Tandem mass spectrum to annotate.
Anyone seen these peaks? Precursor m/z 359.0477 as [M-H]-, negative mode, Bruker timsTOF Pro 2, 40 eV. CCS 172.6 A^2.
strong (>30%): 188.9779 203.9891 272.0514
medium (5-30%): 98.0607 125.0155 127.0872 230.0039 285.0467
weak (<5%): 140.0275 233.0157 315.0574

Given [M-H]-, one obtains M = 359.0477 + 1.0073 = 360.0550 Da.
Mass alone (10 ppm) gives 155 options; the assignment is C14H17ClN2O5S, error +0.9 ppm, RDBE 7.
Going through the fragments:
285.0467 C12H14ClN2O2S-, loss of C2H2O3
272.0514 C12H15ClNO2S-, loss of C2HNO3
230.0039 C9H9ClNO2S-, loss of C5H7NO3
203.9891 C7H7ClNO2S-, loss of C7H9NO3
188.9779 C7H6ClO2S-, loss of C7H10N2O3
125.0155 C7H6Cl-, loss of C7H10N2O5S
98.0607 C5H8NO-, loss of C9H8ClNO4S
Conclusion: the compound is Cc1c(Cl)cc(C(=O)O)cc1S(=O)(=O)N1CCCC(C(N)=O)C1, formula C14H17ClN2O5S.
